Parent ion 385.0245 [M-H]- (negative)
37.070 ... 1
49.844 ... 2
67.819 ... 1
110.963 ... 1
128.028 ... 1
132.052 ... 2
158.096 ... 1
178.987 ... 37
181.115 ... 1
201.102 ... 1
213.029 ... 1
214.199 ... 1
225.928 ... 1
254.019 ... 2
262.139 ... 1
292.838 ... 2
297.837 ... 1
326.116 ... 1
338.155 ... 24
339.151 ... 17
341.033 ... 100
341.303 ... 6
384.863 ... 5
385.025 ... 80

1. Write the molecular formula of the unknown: C13H14ClF3N2O4S
2. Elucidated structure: O=C(O)CN1CCN(S(=O)(=O)c2ccc(Cl)c(C(F)(F)F)c2)CC1
3. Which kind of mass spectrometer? Bruker timsTOF Pro 2
4. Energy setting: 20/40/60 eV combined
5. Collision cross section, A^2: 185.4
